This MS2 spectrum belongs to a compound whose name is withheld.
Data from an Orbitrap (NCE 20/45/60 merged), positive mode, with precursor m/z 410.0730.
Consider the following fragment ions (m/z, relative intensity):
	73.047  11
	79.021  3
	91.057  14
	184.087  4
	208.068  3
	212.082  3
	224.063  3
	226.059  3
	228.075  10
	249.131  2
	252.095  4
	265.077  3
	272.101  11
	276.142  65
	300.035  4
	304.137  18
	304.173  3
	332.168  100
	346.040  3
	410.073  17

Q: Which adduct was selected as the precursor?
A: [M+H]+
Q: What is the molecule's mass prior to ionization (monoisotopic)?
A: 409.0651
Q: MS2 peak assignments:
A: 272.101 C12H13F3N3O+, 212.082 C12H10N3O+
Q: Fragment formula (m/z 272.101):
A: C12H13F3N3O+
Q: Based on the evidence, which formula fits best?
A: C14H15F3N3O6P
Q: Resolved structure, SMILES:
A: O=c1[nH]c2cc(C(F)(F)F)c(N3CCOCC3)cc2n(CP(=O)(O)O)c1=O
Q: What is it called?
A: Fanapanel
